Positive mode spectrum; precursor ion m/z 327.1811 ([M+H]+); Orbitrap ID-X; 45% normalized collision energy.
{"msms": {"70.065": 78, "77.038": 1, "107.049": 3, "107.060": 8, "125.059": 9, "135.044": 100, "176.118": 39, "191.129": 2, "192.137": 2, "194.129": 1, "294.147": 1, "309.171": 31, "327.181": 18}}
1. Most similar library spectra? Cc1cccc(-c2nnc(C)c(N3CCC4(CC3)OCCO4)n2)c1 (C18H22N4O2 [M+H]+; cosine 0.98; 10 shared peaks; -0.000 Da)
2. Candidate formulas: C18H22N4O2 (-1.4 ppm), C17H26O6 (+2.7 ppm), C11H19FN10O (+3.3 ppm), C11H22N10S (-3.5 ppm); 18 CHNOPSFCl formulas within 5 ppm
3. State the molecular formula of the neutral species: C18H22N4O2
4. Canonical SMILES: COc1cccc(C(=O)NCc2nc(C)cc(N3CCCC3)n2)c1
